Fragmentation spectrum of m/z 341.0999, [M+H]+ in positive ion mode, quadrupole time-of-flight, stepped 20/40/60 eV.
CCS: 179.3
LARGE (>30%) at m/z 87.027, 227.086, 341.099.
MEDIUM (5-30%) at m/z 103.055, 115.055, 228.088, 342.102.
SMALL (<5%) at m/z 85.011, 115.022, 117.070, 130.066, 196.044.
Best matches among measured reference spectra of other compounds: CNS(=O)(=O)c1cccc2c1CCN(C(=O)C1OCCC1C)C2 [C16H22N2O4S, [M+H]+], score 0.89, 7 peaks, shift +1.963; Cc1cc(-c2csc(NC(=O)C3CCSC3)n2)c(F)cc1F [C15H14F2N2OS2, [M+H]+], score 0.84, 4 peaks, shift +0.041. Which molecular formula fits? C15H20N2O3S2. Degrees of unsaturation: 7. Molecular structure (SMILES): CNS(=O)(=O)c1cccc2c1CCN(C(=O)C1CCSC1)C2. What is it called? N-methyl-2-(thiolane-3-carbonyl)-1,2,3,4-tetrahydroisoquinoline-5-sulfonamide.
